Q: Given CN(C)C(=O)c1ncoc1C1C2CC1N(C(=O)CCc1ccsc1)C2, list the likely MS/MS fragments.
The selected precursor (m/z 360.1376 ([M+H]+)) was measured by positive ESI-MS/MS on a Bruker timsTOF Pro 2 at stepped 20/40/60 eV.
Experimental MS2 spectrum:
BEGIN PEAKS
97.011,6 C5H5S+
106.029,2 C6H4NO+
110.024,18 C5H4NO2+
132.045,2 C8H6NO+
134.025,9 C7H4NO2+
155.082,11 C7H11N2O2+
165.103,3 C9H13N2O+
177.067,13 C9H9N2O2+
179.082,23 C9H11N2O2+
222.124,100 C11H16N3O2+
360.137,17 C18H22N3O3S+
END PEAKS
Collision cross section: 176.0
